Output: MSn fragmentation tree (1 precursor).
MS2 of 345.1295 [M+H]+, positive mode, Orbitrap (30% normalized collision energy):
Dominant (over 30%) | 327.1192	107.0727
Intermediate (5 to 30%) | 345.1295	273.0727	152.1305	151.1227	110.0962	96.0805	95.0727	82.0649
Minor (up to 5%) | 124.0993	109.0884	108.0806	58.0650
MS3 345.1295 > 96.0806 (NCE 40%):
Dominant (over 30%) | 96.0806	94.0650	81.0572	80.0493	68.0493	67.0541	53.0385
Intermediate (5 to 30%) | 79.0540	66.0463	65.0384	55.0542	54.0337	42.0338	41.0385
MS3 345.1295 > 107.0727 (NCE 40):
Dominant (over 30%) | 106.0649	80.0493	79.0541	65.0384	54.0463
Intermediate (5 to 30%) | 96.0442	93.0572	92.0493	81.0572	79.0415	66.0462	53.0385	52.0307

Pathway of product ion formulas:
C15H25N2O3S2+ -(C9H15NO3S2)-> C6H10N+
C15H25N2O3S2+ -(C8H16NO3S2)-> C7H9N+
Formula:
C15H24N2O3S2
Connectivity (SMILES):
CCc1ccc(S(=O)(=O)N2CCN(CC(O)C3CC3)CC2)s1
